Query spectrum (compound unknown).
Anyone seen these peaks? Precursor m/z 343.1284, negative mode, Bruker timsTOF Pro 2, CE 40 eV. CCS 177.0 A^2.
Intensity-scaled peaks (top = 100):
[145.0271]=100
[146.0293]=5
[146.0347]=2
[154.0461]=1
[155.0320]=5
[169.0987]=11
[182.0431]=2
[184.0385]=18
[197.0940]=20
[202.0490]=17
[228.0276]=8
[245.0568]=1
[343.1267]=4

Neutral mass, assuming [M-H]-: 343.1284 + 1.0073 = 344.1357 Da.
72 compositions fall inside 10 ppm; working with C16H19F3N2O3 (+2.6 ppm; RDBE 7).
Observed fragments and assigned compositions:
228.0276 C10H5F3NO2-, loss of C6H13NO
202.0490 C9H7F3NO-, loss of C7H11NO2
197.0940 C9H13N2O3-, loss of C7H5F3
184.0385 C9H5F3N-, loss of C7H13NO3
169.0987 C8H13N2O2-, loss of C8H5F3O
155.0320 C8H5F2O-, loss of C8H13FN2O2
145.0271 C7H4F3-, loss of C9H14N2O3
Fragment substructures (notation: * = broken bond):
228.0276 *C(=O)CNC(=O)c1ccc(C(F)(F)F)cc1
202.0490 *CNC(=O)c1ccc(C(F)(F)F)cc1
197.0940 *C(=O)NCC(=O)NCCC1CCCO1
169.0987 *NCC(=O)NCCC1CCCO1
Answer: C16H19F3N2O3, C1(CCNC(=O)CNC(=O)c2ccc(C(F)(F)F)cc2)CCCO1
